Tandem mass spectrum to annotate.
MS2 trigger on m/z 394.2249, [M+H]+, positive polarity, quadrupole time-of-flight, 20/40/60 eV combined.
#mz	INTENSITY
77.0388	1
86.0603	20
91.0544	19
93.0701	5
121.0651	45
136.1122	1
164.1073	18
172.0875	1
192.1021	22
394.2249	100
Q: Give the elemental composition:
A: C22H27N5O2
Q: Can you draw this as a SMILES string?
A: CN(C)C(=O)COc1ccccc1CN1CCCC(c2nnc3ccccn23)C1
